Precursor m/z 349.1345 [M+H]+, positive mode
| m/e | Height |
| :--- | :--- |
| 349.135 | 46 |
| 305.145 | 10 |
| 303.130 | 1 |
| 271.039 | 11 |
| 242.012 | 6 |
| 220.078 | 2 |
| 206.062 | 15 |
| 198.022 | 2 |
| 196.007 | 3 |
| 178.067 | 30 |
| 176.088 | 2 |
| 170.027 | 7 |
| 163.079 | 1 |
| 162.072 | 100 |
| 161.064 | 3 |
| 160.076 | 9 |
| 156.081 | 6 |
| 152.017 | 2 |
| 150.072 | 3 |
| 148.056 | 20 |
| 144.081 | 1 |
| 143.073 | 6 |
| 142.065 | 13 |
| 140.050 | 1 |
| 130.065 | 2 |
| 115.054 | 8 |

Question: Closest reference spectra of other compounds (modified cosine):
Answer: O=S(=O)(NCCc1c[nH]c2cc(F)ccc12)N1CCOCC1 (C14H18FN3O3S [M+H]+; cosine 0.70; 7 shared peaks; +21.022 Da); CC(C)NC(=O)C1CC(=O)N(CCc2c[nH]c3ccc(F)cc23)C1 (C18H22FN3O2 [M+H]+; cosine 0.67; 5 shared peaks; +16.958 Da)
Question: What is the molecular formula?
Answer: C21H17FN2O2
Question: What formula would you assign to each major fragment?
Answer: 178.067 C10H9FNO+; 162.072 C10H9FN+; 148.056 C9H7FN+
Question: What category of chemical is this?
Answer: Indoles and derivatives / Indolyl carboxylic acids and derivatives
Question: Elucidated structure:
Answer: Cc1c(Cc2ccc3ccccc3n2)c2cc(F)ccc2n1CC(=O)O
Question: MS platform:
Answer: Orbitrap ID-X
Question: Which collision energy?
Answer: NCE 20/45/60 merged
